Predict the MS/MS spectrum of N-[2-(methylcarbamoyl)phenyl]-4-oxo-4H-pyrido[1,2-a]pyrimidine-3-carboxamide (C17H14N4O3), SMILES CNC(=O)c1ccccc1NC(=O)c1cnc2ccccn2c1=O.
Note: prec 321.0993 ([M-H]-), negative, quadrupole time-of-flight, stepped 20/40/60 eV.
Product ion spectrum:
mz:
117.046 117.053 145.040 183.057
RA:
100 14 14 8
CCS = 176.1
